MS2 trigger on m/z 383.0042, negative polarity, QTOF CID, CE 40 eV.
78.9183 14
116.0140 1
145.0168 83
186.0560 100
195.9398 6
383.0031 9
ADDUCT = [M-H]-
FORMULA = C18H13BrN2O3
FRAGMENTS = 195.9398 C7H3BrNO-, 186.0560 C11H8NO2-, 145.0168 C8H3NO2-, 78.9183 Br-
SMILES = C=CCN1C(=O)c2ccc(C(=O)Nc3ccc(Br)cc3)cc2C1=O
